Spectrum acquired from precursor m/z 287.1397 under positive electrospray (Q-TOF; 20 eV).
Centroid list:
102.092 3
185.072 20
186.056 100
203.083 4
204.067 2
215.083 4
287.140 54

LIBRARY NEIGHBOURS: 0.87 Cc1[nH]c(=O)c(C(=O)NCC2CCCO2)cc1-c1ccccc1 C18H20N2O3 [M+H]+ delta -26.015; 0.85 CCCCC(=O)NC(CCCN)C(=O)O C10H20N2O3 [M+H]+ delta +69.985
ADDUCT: [M+H]+
FORMULA: C16H18N2O3
FRAGMENTS: 203.083 C11H11N2O2+; 186.056 C11H8NO2+; 185.072 C11H9N2O+
RDBE: 9
SMILES: Cc1cccc2c(O)c(C(=O)NC3CCOCC3)cnc12
